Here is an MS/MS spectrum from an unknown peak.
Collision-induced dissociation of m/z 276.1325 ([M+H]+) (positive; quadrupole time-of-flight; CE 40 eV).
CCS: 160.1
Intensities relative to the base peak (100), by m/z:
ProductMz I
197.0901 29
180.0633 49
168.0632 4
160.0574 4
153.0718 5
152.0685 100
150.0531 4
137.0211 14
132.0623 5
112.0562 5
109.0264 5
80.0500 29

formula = C12H16F3N3O
smiles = CN1CC(C(=O)NCc2ccc[nH]2)C(C(F)(F)F)C1
